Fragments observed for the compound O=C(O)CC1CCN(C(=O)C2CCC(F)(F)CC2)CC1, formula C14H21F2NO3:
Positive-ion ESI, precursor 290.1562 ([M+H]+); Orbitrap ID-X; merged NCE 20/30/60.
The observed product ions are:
Strong, >30% | 270.1509
Medium, 5-30% | 82.0647; 144.1016; 99.0601; 126.0910; 79.0538; 290.1581; 81.0695
